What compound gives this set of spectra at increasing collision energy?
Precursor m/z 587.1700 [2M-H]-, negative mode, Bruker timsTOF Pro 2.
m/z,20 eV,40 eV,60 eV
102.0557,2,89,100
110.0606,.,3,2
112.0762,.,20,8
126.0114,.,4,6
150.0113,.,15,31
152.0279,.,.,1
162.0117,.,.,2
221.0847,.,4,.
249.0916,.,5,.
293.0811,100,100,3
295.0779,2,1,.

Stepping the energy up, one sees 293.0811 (C13H14ClN4O2-) lose its lead to 102.0557 (C4H8NO2-).
- Molecular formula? C13H15ClN4O2
- SMILES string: CC(C(=O)O)N(C)Cc1cn(-c2ccc(Cl)cc2)nn1
